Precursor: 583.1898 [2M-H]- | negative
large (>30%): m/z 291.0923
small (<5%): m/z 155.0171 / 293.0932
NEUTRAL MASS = 292.0994
FORMULA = C13H16N4O2S
FRAGMENTS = 291.0923 C13H15N4O2S-
SMILES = Cc1ccc(S(=O)(=O)N2CCC(c3nnc[nH]3)C2)cc1
INSTRUMENT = Bruker timsTOF Pro 2
COLLISION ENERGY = 40 eV
CCS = 220.6
